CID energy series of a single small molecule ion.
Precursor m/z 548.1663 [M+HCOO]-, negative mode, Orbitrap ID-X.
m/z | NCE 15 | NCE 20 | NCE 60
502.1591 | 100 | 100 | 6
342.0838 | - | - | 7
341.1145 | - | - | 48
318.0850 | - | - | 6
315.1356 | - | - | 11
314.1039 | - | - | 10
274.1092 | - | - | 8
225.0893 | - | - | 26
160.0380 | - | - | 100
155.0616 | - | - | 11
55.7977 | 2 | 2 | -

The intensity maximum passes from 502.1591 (C26H19F3N7O-) at low energy to 160.0380 (C7H5F3N-) at high energy.
Question: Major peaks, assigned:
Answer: 502.1591 C26H19F3N7O-; 315.1356 C18H15N6-; 314.1039 C18H12N5O-; 225.0893 C11H9N6-; 160.0380 C7H5F3N-
Question: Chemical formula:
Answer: C26H20F3N7O
Question: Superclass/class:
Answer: Anilides
Question: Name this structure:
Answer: NVP-BHG712
Question: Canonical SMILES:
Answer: n1(C)ncc2c(Nc3cc(C(=O)Nc4cccc(C(F)(F)F)c4)ccc3C)nc(-c3cccnc3)nc21
